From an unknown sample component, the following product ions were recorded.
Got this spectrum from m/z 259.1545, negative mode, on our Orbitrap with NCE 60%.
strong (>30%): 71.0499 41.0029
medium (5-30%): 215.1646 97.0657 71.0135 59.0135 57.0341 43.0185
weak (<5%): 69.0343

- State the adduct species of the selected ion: [M-H]-
- Exact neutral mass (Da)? 260.1624
- Looking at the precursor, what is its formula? C13H23O5-
- Peak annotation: 215.1646 C12H23O3-, 97.0657 C6H9O-, 71.0499 C4H7O-, 71.0135 C3H3O2-, 59.0135 C2H3O2-, 57.0341 C3H5O-, 43.0185 C2H3O-, 41.0029 C2HO-
- What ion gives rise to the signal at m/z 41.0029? C2HO-
- Losses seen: CO2 (carbon dioxide) to 215.1646
- Any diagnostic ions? 59.0135 = acetate or sugar cross-ring ion
- Provide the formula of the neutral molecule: C13H24O5
- Unsaturation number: 2
- So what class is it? Organic acids and derivatives > Hydroxy acids and derivatives > Medium-chain hydroxy acids and derivatives
- Moieties: carboxylic acid, alcohol
- Structure, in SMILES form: CC(O)CCCCCCC(CCC(=O)O)C(=O)O
